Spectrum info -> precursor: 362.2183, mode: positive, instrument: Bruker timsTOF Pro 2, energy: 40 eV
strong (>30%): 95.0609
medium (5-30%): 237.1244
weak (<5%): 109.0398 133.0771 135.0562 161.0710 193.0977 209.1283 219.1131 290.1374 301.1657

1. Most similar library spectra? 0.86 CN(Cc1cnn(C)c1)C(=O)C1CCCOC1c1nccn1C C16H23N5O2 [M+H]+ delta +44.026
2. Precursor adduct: [M+H]+
3. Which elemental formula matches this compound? C18H27N5O3
4. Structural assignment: COCCn1nc2c(c1C(=O)N(C)Cc1cncn1C)CC(C)OC2C
